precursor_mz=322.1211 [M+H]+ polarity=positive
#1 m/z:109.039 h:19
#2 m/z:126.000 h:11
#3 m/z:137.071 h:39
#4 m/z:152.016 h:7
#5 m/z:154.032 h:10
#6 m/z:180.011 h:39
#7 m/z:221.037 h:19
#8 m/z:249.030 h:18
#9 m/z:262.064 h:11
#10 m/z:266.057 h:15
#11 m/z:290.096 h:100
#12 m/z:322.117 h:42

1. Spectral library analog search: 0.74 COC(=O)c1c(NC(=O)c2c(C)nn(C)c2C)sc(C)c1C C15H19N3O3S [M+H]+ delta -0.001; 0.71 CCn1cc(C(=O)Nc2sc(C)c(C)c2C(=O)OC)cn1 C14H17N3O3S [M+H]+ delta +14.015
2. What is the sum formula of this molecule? C15H19N3O3S
3. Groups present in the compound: ester, amide, methoxy, thiophene, pyrazole
4. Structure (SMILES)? CCn1cc(C(=O)Nc2sc(C)c(C)c2C(=O)OC)c(C)n1
5. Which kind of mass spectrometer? Orbitrap ID-X
6. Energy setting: stepped or merged NCE 20/30/60
